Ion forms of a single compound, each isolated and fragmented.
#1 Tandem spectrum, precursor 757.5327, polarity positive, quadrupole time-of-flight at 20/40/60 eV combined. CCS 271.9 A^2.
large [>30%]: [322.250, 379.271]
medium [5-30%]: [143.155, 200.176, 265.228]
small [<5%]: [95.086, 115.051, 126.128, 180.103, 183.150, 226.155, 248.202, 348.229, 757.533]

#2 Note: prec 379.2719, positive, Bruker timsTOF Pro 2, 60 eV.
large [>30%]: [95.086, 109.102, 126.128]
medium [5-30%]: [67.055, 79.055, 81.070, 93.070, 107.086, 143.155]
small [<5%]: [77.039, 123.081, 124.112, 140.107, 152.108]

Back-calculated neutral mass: 378.2627 from 757.5327 as [2M+H]+, 378.2646 from 379.2719 as [M+H]+.
formula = C20H34N4O3
fragments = from the [M+H]+ precursor, 126.128 C8H16N+; 109.102 C8H13+; 95.086 C7H11+; 79.055 C6H7+; 67.055 C5H7+
smiles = CNC(=O)NCC(=O)NCC1CCC(CNC(=O)C2CCC3CC3C2)CC1
